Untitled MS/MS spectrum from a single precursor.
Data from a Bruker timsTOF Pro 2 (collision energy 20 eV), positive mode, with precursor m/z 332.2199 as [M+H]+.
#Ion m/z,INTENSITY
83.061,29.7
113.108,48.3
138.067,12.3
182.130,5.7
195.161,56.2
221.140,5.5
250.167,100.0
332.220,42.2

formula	C16H25N7O
smiles	Cn1ccnc1C1CN(C(=O)NCCn2cccn2)CCN1CC
